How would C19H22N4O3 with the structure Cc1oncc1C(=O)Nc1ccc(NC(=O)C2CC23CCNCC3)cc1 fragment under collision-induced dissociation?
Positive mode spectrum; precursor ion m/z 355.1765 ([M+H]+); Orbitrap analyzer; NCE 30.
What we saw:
246.1603|999
217.1338|361
138.0913|262
109.0647|73
228.1498|53
121.0759|32
151.0612|28
110.0964|27
